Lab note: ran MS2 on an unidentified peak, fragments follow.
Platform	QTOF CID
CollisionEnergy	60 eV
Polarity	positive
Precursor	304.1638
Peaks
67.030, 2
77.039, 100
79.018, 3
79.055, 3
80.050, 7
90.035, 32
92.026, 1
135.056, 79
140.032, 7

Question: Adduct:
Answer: [M+H]+
Question: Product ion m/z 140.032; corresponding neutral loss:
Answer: C10H16N2
Question: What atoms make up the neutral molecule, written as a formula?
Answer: C14H20F3N3O
Question: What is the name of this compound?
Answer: 1-tert-butyl-5-cyclopropyl-N-methyl-N-(2,2,2-trifluoroethyl)-1H-pyrazole-3-carboxamide
Question: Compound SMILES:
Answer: CN(CC(F)(F)F)C(=O)c1cc(C2CC2)n(C(C)(C)C)n1
